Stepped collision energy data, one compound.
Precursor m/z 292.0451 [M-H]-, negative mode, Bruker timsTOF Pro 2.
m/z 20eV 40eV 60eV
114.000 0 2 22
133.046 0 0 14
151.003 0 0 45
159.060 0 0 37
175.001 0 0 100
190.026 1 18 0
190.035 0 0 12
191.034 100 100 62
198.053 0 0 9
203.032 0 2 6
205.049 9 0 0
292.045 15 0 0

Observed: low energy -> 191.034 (C11H8FS-) base peak; high energy -> 175.001 (C10H4FS-) base peak.
Main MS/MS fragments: 191.034 C11H8FS-; 190.026 C11H7FS-; 175.001 C10H4FS-
Molecular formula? C14H12FNO3S
Write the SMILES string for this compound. Cc1cc(C(=O)NCC(=O)O)sc1-c1ccc(F)cc1
Title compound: 2-{[5-(4-fluorophenyl)-4-methylthiophen-2-yl]formamido}acetic acid
